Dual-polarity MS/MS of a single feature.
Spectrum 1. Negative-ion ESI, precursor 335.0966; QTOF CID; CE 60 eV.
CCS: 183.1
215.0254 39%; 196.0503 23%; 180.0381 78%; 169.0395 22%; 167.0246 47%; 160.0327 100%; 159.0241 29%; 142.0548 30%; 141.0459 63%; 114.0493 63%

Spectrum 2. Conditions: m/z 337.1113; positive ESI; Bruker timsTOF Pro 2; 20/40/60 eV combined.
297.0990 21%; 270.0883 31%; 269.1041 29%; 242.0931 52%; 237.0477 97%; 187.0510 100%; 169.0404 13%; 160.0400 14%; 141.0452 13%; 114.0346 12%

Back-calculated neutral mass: 336.1039 from 335.0966 as [M-H]-; 336.1040 from 337.1113 as [M+H]+.
FORMULA: C15H14F2N4O3
FRAGMENTS: from the [M-H]- precursor, 196.0503 C11H6N3O-; 169.0395 C10H5N2O-; 167.0246 C10H3N2O-; 141.0459 C9H5N2-
SMILES: O=C1CN(C(=O)c2c[nH]nc2-c2cccc(OC(F)F)c2)CCN1
